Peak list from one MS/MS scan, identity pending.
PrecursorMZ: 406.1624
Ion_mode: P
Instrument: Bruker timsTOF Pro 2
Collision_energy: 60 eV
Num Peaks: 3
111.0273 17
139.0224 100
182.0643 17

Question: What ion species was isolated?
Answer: [M+H]+
Question: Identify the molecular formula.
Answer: C20H27N3O2S2
Question: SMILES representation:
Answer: Cc1scc(C(=O)NCCN2CCN(C(=O)c3csc(C)c3C)CC2)c1C
